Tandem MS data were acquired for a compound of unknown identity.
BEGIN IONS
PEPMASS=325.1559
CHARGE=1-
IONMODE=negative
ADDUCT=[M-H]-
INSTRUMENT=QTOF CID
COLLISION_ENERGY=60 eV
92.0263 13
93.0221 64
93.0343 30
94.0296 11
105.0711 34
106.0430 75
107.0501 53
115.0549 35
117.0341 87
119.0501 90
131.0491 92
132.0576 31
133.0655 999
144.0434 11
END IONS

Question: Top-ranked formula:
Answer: C19H22N2O3
Question: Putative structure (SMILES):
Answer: CCCOc1cc(CNC(=O)C2COc3ccccc3C2)ccn1
